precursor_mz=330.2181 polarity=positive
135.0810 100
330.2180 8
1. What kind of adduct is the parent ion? [M+H]+
2. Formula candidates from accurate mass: C12H27N9S (-0.6 ppm), C11H29ClFN7O (+0.6 ppm), C19H27N3O2 (+1.5 ppm), C18H32ClNO2 (-4.1 ppm), C13H29F2N3O4 (-5.4 ppm); 19 CHNOPSFCl formulas within 10 ppm
3. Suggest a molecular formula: C19H27N3O2
4. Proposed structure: COc1ccc(CN2CCCC(c3noc(C(C)C)n3)C2)c(C)c1
5. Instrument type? Bruker timsTOF Pro 2
6. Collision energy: 20 eV
7. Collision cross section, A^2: 181.6
